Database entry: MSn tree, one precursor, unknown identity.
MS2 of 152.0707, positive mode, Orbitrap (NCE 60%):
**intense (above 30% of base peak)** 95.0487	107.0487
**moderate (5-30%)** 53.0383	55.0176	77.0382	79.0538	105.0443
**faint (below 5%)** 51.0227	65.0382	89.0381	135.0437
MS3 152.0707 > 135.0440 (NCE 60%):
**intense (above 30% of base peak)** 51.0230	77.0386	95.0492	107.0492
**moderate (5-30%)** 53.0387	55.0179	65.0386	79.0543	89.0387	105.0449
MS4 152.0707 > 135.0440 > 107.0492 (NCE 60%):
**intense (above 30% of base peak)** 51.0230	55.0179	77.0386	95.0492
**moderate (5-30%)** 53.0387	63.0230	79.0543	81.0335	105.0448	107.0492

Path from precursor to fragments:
C8H10NO2+ -(H3N)-> C8H7O2+ -(CO)-> C7H7O+
{"adduct": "[M+H]+", "formula": "C8H9NO2", "class": "Benzene and substituted derivatives / Benzoic acids and derivatives", "smiles": "NCc1ccc(C(=O)O)cc1", "name": "4-(Aminomethyl)benzoic acid"}
